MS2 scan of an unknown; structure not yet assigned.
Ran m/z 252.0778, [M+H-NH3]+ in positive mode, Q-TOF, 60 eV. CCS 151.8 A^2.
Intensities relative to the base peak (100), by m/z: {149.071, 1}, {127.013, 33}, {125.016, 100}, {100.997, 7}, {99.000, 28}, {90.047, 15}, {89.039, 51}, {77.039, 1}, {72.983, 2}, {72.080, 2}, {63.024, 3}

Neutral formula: C13H17ClN2O2. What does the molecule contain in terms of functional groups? amide; benzene ring; aryl chloride. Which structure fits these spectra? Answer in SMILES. CC(C)(CNC(=O)Cc1ccccc1Cl)C(N)=O.
